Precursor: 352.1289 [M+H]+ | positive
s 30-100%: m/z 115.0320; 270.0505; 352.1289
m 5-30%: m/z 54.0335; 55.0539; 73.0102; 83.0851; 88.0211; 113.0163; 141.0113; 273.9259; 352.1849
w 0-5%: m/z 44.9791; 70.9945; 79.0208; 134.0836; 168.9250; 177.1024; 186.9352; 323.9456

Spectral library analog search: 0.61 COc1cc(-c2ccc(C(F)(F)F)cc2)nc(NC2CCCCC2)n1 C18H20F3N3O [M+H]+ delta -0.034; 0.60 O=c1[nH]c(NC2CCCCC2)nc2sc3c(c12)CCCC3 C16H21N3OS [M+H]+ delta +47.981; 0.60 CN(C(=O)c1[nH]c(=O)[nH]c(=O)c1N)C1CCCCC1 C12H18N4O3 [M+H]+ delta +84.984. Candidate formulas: C17H19F2N3OS (-0.2 ppm), C9H23F2N5O3S2 (+1.7 ppm), C11H22Cl2F3N5 (+3.4 ppm), C12H22FN5O2S2 (+4.9 ppm); 37 CHNOPSFCl formulas within 5 ppm. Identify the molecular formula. C17H19F2N3OS. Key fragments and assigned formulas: 270.0505 C11H10F2N3OS+; 141.0113 C5H5N2OS+; 115.0320 C4H7N2S+; 113.0163 C4H5N2S+; 55.0539 C4H7+. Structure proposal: Cc1nc(NC2CCCCC2)sc1C(=O)Nc1ccc(F)cc1F. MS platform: Orbitrap ID-X. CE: merged NCE 20/45/60.
